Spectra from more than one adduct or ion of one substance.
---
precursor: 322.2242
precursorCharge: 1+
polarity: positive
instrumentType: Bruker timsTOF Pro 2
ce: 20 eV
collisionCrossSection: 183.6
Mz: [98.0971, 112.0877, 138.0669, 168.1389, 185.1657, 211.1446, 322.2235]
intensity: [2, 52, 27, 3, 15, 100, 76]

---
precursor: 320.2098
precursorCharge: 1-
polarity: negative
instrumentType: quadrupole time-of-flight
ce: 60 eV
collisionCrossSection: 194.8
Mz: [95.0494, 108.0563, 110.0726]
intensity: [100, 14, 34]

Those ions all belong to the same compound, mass 321.2169 from 322.2242 as [M+H]+, 321.2171 from 320.2098 as [M-H]-.
Which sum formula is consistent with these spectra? C16H27N5O2
What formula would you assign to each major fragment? from the [M+H]+ precursor, 211.1446 C11H19N2O2+, 185.1657 C10H21N2O+, 138.0669 C6H8N3O+, 112.0877 C5H10N3+
Write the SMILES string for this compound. Cc1cc(NC(=O)NC2CCN(CC3CCOC3)CC2)n(C)n1
